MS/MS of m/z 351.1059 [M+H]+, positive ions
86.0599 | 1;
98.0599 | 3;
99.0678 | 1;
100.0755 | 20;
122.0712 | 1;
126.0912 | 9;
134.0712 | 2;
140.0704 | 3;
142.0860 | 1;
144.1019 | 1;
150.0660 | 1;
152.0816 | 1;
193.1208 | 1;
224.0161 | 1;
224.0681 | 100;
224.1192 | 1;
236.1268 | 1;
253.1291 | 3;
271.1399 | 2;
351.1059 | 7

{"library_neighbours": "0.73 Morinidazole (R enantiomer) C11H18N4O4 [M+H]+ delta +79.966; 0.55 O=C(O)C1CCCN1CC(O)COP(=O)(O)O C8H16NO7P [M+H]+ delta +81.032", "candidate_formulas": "C14H10N10O2 (-0.6 ppm), C11H19N4O7P (-1.5 ppm), C11H22ClF2N2O4P (+3.6 ppm); 54 CHNOPSFCl formulas within 5 ppm", "formula": "C11H19N4O7P", "diagnostic_ions": "100.0755 = methylene-morpholinium", "rdbe": "5", "name": "Dextrorotation nimorazole phosphate ester", "smiles": "Cc1ncc([N+](=O)[O-])n1CC(CN1CCOCC1)OP(=O)(O)O", "instrument": "Orbitrap ID-X", "collision_energy": "NCE 20%"}
